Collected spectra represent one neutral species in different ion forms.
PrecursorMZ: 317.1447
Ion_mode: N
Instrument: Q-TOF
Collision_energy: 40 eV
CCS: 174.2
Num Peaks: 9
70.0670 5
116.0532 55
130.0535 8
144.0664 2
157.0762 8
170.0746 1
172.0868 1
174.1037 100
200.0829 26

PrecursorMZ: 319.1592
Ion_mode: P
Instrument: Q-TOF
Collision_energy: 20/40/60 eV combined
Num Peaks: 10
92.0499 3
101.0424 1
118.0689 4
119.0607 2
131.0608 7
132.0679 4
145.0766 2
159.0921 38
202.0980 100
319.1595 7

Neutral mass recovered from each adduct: 318.1520 from 317.1447 as [M-H]-, 318.1519 from 319.1592 as [M+H]+.
Formula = C16H22N4OS
Fragments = from the [M+H]+ precursor, 202.0980 C11H12N3O+; 159.0921 C10H11N2+; 132.0679 C8H8N2+; 131.0608 C8H7N2+; 118.0689 C5H12NS+
Smiles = O=C(NCCCc1nc2ccccc2[nH]1)N1CCCSCC1
